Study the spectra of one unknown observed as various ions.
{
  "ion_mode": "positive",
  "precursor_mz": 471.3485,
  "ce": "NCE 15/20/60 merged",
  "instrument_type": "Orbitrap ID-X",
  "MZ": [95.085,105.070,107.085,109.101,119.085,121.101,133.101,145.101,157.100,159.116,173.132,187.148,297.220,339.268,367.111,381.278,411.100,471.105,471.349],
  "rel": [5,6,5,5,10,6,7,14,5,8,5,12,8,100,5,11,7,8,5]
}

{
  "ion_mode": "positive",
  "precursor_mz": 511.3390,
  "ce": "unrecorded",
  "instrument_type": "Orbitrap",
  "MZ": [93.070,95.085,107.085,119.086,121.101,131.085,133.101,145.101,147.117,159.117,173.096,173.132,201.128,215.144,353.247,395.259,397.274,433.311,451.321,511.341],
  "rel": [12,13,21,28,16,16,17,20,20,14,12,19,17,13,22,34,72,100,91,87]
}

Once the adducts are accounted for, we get 488.3518 from 471.3485 as [M+H-H2O]+, 488.3498 from 511.3390 as [M+Na]+.
Formula	C30H48O5
Fragments	from the [M+Na]+ precursor, 451.321 C30H43O3+, 433.311 C30H41O2+, 397.274 C26H37O3+, 395.259 C26H35O3+, 119.086 C9H11+
Class	Prenol lipids / Triterpenoids
Smiles	CC1CC(C(O)C(C)(C)O)OC2CC3(C)C(=C12)CC(O)C1C2(C)CCC(=O)C(C)(C)C2CCC13C
Name	alisol F
